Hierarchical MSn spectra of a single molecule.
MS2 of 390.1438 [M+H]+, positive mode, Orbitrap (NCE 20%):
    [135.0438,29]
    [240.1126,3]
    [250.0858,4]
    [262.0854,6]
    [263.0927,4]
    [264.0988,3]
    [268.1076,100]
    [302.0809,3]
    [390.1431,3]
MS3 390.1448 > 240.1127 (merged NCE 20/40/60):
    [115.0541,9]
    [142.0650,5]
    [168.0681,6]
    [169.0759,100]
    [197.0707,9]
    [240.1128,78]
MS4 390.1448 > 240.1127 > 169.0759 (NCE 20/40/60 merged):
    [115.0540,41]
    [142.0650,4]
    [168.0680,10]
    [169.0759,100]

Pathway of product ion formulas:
C22H20N3O4+ -(C8H6O3)-> C14H14N3O+ -(C3H5NO)-> C11H9N2+
Formula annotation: C22H19N3O4. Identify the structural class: Organoheterocyclic compounds > Indoles and derivatives > Pyridoindoles. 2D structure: c1(C2c3[nH]c4ccccc4c3CC3C(=O)N(C)CC(=O)N32)ccc2c(c1)OCO2. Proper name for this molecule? Tadalafil.
